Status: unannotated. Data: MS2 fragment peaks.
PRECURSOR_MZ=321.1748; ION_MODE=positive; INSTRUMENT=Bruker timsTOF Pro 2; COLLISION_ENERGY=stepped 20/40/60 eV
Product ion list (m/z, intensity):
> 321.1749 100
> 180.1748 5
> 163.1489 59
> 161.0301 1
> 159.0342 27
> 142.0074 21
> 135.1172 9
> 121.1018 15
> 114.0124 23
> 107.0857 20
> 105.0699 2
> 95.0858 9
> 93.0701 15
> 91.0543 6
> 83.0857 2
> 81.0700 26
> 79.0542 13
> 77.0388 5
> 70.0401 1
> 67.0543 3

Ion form [M+H]+; neutral M computed as 321.1748 - 1.0073 = 320.1675.
Mass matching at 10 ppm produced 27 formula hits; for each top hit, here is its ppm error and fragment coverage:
C16H24N4OS +1.4 ppm, 100%
C13H25FN4O2S -2.2 ppm, 100%
C13H22F2N4O3 +4.8 ppm, 81%
C13H28N4OS2 -9.2 ppm, 87%
Fragment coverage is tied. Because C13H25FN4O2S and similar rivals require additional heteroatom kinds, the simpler C16H24N4OS is chosen (+1.4 ppm; RDBE 7).
Annotated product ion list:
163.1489 C12H19+, loss of C4H6N4OS
159.0342 C4H7N4OS+, loss of C12H18
142.0074 C4H4N3OS+, loss of C12H21N
121.1018 C9H13+, loss of C7H12N4OS
114.0124 C3H4N3S+, loss of C13H21NO
107.0857 C8H11+, loss of C8H14N4OS
93.0701 C7H9+, loss of C9H16N4OS
81.0700 C6H9+, loss of C10H16N4OS
79.0542 C6H7+, loss of C10H18N4OS
Matched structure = N-[1-(adamantan-1-yl)ethyl]-2-(4H-1,2,4-triazol-3-ylsulfanyl)acetamide, C16H24N4OS, C12(C(C)NC(=O)CSc3nnc[nH]3)CC3CC(CC(C3)C1)C2
